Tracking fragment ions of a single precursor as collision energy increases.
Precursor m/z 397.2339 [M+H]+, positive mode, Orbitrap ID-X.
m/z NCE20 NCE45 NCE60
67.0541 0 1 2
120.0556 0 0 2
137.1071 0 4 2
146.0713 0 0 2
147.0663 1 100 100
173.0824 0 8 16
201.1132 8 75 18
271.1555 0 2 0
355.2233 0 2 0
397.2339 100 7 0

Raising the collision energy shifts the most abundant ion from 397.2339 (C21H29N6O2+) to 147.0663 (C7H7N4+).
1. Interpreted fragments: 201.1132 C11H13N4+, 173.0824 C9H9N4+, 147.0663 C7H7N4+
2. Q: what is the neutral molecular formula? C21H28N6O2
3. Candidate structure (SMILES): CC(=O)N1CCN(CC#CCOC2CCN(c3nccn4nccc34)CC2)CC1
